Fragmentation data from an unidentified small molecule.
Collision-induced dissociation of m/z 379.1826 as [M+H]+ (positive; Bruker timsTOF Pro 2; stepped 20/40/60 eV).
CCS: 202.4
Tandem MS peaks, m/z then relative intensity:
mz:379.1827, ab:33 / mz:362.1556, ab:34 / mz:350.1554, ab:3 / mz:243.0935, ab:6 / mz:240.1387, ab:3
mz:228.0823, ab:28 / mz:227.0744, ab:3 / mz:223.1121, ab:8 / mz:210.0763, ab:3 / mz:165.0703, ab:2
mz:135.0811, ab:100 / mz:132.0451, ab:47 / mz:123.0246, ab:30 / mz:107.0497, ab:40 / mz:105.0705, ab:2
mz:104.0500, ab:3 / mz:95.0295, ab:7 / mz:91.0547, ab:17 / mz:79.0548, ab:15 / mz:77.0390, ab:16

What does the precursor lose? H3N (ammonia) to 362.1556. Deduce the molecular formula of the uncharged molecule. C23H23FN2O2. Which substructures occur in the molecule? amide, secondary amine, benzene ring, aryl fluoride. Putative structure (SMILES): CCOc1cccc(CNCc2cccc(NC(=O)c3ccc(F)cc3)c2)c1.
